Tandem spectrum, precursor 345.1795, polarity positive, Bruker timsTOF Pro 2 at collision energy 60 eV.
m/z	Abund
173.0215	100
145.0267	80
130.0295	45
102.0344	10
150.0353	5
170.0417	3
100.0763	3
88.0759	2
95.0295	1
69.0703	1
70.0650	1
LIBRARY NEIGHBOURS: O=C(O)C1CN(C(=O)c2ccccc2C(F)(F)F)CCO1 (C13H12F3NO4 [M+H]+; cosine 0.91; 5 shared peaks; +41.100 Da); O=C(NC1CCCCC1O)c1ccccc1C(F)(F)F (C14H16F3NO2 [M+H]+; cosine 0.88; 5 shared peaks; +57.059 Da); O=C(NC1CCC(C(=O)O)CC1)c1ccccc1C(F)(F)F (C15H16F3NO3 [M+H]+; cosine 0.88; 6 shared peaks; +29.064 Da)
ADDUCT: [M+H]+
NEUTRAL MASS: 344.1712
CANDIDATE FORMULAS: C10H23F3N8S (+1.1 ppm), C17H23F3N2O2 (+3.1 ppm), C19H30ClFS (-5.4 ppm), C12H30ClN4O3P (-6.3 ppm); 49 CHNOPSFCl formulas within 10 ppm
FORMULA: C17H23F3N2O2
DIAGNOSTIC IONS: 100.0763 = methylene-morpholinium
SMILES: CC(C)C(CNC(=O)c1ccccc1C(F)(F)F)N1CCOCC1
NAME: N-[3-methyl-2-(morpholin-4-yl)butyl]-2-(trifluoromethyl)benzamide
